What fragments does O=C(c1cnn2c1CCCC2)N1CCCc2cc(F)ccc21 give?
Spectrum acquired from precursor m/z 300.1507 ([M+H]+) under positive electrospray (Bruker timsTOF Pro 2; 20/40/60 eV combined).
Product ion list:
strong (>30%): 300.1517 [C17H19FN3O+] 149.0716 [C8H9N2O+]
medium (5-30%): 178.0674 [C10H9FNO+] 160.0569 [C10H7FN+] 135.0487 [C8H6FN+] 124.0581 [C7H7FN+]
weak (<5%): 136.0563 [C8H7FN+] 121.0404 [C6H5N2O+] 121.0767 122.0408 [C7H5FN+] 134.0422 [C8H5FN+] 133.0453 [C9H6F+] 94.0654
